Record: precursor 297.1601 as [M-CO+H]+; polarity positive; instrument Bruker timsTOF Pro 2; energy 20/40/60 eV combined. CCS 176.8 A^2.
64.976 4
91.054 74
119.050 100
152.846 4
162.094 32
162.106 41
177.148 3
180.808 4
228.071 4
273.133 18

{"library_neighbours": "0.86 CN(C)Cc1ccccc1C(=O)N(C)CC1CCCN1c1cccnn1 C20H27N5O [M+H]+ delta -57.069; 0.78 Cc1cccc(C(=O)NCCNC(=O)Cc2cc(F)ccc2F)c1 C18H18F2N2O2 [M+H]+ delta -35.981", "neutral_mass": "324.1474", "formula": "C19H20N2O3", "smiles": "Cc1cccc(C(=O)NCCNC(=O)C2COc3ccccc32)c1"}
